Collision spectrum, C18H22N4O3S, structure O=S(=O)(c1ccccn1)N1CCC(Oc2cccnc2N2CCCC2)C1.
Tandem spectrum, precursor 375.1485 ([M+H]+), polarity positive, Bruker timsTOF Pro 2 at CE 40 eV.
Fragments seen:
# big peaks (> 30 %)
165.1031 [C9H13N2O+]
# mid-size peaks (5–30 %)
123.0561 [C6H7N2O+]; 147.0925 [C9H11N2+]; 163.0873 [C9H11N2O+]; 211.0541; 375.1508 [C18H23N4O3S+]
# small peaks (≤ 5 %)
78.0346 [C5H4N+]; 128.0170; 132.0690 [C8H8N2+]
Collision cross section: 180.2
